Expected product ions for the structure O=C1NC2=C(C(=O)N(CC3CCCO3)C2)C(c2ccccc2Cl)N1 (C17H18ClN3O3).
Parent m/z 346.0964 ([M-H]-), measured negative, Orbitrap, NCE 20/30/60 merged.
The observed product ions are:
41.9979[13%]
148.0144[7%]
149.0222[6%]
162.0301[7%]
163.0378[3%]
189.0533[3%]
206.0924[3%]
234.0868[100%]
346.0940[42%]
